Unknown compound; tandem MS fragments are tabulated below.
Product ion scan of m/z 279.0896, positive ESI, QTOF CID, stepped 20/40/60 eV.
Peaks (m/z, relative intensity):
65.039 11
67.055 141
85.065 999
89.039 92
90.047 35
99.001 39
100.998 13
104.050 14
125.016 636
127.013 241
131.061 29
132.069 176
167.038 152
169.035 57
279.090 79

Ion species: [M+H]+
Give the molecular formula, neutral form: C14H15ClN2O2
2D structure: CC1CCC(c2nc(Cc3ccc(Cl)cc3)no2)O1
Name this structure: 3-[(4-chlorophenyl)methyl]-5-(5-methyloxolan-2-yl)-1,2,4-oxadiazole
